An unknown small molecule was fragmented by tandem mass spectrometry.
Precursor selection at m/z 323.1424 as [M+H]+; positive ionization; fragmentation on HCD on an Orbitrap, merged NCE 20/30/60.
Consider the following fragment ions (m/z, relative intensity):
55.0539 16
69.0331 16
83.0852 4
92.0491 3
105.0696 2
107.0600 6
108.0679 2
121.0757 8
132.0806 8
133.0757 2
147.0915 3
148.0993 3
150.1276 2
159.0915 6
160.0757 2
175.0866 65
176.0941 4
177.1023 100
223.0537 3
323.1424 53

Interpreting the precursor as [M+H]+ gives M = 323.1424 - 1.0073, i.e. 322.1351 Da.
Note: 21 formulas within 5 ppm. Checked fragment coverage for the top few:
C16H22N2O3S 0.0 ppm, 100%
C14H16F2N6O -0.8 ppm, 100%
C16H20ClFN4 -2.9 ppm, 93%
C9H19FN8O2S +4.8 ppm, 100%
Both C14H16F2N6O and C16H22N2O3S rationalize the MS/MS pattern to the same extent, and the correct formula is C16H22N2O3S (0.0 ppm, RDBE 7).
The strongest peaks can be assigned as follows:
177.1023 C10H13N2O+, loss of C6H10O2S
176.0941 C10H12N2O+, loss of C6H11O2S
175.0866 C10H11N2O+, loss of C6H12O2S
159.0915 C10H11N2+, loss of C6H12O3S
132.0806 C9H10N+, loss of C7H13NO3S
121.0757 C7H9N2+, loss of C9H14O3S
107.0600 C6H7N2+, loss of C10H16O3S
69.0331 C4H5O+, loss of C12H18N2O2S
55.0539 C4H7+, loss of C12H16N2O3S
For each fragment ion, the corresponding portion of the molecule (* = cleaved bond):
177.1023 *Nc1ccc(N2CCCC2=O)cc1
176.0941 *Nc1ccc(N2CCCC2=O)cc1
175.0866 *Nc1ccc(N2CCCC2=O)cc1
69.0331 *CCCC(*)=O
Conclusion: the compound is N1(c2ccc(NS(=O)(=O)C3CCCCC3)cc2)CCCC1=O, formula C16H22N2O3S.
